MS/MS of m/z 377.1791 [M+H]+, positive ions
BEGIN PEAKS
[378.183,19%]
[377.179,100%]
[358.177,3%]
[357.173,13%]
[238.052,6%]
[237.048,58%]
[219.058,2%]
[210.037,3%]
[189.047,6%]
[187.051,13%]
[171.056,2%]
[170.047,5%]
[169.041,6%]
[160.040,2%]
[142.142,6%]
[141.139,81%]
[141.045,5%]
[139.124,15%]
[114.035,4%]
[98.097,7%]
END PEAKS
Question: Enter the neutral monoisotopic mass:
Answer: 376.1711
Question: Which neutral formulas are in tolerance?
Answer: C13H28Cl2F2N6 (-0.6 ppm), C14H28N6O2S2 (+0.8 ppm), C19H22F2N4O2 (+2.0 ppm), C14H28F3N2O4P (-5.5 ppm), C24H22F2N2 (-8.7 ppm); 89 CHNOPSFCl formulas within 10 ppm
Question: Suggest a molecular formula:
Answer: C19H22F2N4O2
Question: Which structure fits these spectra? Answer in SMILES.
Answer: c1(-c2cccc(OC(F)F)c2)n[nH]cc1C(=O)N1CCN2CCCCC2C1
Question: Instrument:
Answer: Bruker timsTOF Pro 2
Question: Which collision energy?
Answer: stepped 20/40/60 eV
Question: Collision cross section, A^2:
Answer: 179.8
